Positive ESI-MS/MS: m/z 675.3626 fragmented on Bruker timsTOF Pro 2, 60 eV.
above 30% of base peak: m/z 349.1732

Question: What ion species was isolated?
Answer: [2M+Na]+
Question: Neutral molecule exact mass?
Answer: 326.1855
Question: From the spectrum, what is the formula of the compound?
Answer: C17H22N6O
